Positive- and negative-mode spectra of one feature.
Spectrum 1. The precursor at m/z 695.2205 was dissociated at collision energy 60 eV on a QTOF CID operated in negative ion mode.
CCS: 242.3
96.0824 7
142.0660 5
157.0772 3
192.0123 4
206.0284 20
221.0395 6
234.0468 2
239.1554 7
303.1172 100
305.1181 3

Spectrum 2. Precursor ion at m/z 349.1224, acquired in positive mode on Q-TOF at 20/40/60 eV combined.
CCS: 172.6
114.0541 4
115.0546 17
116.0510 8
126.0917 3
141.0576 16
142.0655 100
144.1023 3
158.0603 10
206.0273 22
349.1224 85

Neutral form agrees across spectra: 348.1139 from 695.2205 as [2M-H]-, 348.1151 from 349.1224 as [M+H]+.
Q: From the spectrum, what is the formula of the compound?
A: C17H20N2O4S
Q: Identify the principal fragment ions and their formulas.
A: from the [M+H]+ precursor, 206.0273 C10H8NO2S+; 144.1023 C7H14NO2+; 142.0655 C10H8N+; 114.0541 C5H8NO2+
Q: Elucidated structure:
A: CCC1C(C(=O)O)CCN1S(=O)(=O)c1c(C)ccc2cccnc12
Q: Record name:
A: 2-ethyl-1-[(7-methylquinolin-8-yl)sulfonyl]pyrrolidine-3-carboxylic acid
